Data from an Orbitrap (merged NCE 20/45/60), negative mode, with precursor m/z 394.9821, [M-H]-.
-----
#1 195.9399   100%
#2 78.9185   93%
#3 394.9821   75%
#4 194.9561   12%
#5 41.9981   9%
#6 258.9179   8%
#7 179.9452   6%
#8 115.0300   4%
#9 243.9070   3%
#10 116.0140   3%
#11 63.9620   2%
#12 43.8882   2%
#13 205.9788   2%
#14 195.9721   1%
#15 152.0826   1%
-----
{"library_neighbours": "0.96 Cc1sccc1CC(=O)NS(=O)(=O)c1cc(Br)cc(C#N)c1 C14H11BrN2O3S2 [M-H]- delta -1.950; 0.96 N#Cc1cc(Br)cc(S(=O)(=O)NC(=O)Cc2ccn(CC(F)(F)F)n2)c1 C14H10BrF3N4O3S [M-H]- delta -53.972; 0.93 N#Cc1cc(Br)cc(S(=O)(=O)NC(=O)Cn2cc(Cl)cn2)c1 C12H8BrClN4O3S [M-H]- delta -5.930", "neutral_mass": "395.9892", "formula": "C14H13BrN4O3S", "fragments": "258.9179 C7H4BrN2O2S-; 78.9185 Br-; 41.9981 CNO-", "smiles": "c1(C#N)cc(Br)cc(S(=O)(=O)NC(=O)Cc2cnn(C)c2C)c1"}
